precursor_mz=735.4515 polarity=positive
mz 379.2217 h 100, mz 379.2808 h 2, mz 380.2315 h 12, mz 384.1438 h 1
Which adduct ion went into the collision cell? [2M+Na]+
Which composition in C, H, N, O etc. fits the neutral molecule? C19H28N6O
Annotate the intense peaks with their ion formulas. 379.2217 C19H28N6NaO+
Which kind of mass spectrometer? Bruker timsTOF Pro 2
Which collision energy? stepped 20/40/60 eV
CCS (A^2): 277.0
